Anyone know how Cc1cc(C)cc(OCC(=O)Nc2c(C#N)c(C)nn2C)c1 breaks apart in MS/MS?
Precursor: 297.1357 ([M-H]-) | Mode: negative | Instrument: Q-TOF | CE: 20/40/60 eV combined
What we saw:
mz_values = [79.0293, 106.0412, 120.0435, 120.0574, 121.0659, 133.0521, 135.0675, 136.0515, 147.0679, 175.0621, 223.0986, 239.1302, 297.1355];
intensity_values = [2, 6, 6, 7, 96, 12, 8, 8, 7, 10, 4, 32, 100];
